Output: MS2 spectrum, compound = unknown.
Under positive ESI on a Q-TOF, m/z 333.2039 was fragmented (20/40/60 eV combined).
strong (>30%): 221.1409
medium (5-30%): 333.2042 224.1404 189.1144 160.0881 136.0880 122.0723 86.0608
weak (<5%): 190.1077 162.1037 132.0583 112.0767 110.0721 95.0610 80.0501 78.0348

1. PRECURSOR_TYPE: [M+H]+
2. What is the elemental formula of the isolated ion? C16H25N6O2+
3. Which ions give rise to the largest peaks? 224.1404 C11H18N3O2+, 221.1409 C11H17N4O+, 189.1144 C10H13N4+, 160.0881 C9H10N3+, 136.0880 C7H10N3+, 122.0723 C6H8N3+, 86.0608 C4H8NO+
4. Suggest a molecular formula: C16H24N6O2
5. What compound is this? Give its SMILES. C1(c2n[nH]c(C3CC(OC)CN3Cc3noc(C(C)C)n3)n2)CC1
